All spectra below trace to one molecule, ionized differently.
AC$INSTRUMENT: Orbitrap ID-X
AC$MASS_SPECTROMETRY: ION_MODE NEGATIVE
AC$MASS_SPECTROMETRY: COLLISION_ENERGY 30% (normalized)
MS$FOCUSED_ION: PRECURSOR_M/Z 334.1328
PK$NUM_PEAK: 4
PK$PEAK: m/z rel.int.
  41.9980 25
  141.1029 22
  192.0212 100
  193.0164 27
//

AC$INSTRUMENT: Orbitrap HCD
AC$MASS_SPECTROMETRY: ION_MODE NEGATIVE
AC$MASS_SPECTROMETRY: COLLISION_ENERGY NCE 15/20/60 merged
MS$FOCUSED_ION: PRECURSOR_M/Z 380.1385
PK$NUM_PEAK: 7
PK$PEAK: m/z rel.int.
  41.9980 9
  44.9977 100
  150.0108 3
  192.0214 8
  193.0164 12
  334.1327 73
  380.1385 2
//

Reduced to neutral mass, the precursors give 335.1401 from 334.1328 as [M-H]-; 335.1403 from 380.1385 as [M+HCOO]-.
Write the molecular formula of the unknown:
C17H22ClN3O2
Product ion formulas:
from the [M-H]- precursor, 141.1029 C7H13N2O-, 41.9980 CNO-
Molecular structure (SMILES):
CC1CCCN(C(=O)NC2CC(=O)N(c3ccc(Cl)cc3)C2)C1
